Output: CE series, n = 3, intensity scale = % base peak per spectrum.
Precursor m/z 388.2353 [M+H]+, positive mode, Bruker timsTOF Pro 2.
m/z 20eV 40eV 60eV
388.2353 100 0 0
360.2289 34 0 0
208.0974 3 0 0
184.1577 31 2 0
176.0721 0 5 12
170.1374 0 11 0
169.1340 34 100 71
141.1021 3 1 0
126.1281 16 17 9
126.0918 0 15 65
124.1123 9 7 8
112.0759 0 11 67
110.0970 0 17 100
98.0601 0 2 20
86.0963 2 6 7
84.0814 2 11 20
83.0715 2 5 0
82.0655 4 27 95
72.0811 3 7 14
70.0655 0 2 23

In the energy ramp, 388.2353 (C20H30N5O3+) starts as the base peak and 110.0970 (C7H12N+) ends as it.
1. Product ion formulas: 169.1340 C9H17N2O+, 126.1281 C8H16N+, 126.0918 C7H12NO+, 112.0759 C6H10NO+, 110.0970 C7H12N+, 98.0601 C5H8NO+, 84.0814 C5H10N+, 82.0655 C5H8N+
2. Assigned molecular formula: C20H29N5O3
3. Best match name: 2-[4-(3,4-dimethoxyphenyl)-1H-1,2,3-triazol-1-yl]-N-[1-(propan-2-yl)piperidin-4-yl]acetamide
4. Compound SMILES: COc1ccc(-c2cn(CC(=O)NC3CCN(C(C)C)CC3)nn2)cc1OC
